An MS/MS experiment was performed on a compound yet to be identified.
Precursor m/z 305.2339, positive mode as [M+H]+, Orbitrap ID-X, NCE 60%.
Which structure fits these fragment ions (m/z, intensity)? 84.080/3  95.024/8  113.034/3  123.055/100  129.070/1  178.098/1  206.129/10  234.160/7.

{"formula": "C17H28N4O", "smiles": "CCn1nccc1C(=O)N1CCCCC1CCN1CCCC1", "name": "1-(1-ETHYL-1H-PYRAZOLE-5-CARBONYL)-2-[2-(PYRROLIDIN-1-YL)ETHYL]PIPERIDINE"}
